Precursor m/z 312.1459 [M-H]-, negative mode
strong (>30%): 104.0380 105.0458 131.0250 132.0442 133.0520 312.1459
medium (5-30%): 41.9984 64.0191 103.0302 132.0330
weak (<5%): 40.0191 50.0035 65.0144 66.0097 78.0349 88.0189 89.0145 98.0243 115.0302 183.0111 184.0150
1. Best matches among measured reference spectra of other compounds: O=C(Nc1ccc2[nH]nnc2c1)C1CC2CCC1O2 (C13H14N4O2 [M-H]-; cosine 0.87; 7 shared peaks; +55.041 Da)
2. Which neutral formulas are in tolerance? C13H23ClF3N3 (-0.3 ppm), C11H20ClN9 (+0.5 ppm), C15H23NO6 (+2.0 ppm), C16H19N5O2 (-2.2 ppm), C10H24ClN5O4 (+4.8 ppm); 12 CHNOPSFCl formulas within 5 ppm
3. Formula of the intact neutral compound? C16H19N5O2
4. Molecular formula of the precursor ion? C16H18N5O2-
5. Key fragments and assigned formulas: 133.0520 C6H5N4-; 132.0442 C6H4N4-; 132.0330 C7H4N2O-; 105.0458 C6H5N2-; 104.0380 C6H4N2-; 103.0302 C6H3N2-; 64.0191 C4H2N-; 41.9984 CNO-
6. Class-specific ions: 41.9984 = cyanate
7. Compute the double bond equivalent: 10
8. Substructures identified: amide, lactam, benzene ring
9. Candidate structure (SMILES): O=C(Nc1ccc2n[nH]nc2c1)C1CC(=O)N(C2CCCC2)C1
10. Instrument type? Orbitrap ID-X, MSn scans merged into one pseudo-MS2
11. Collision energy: NCE 20/40/60 merged
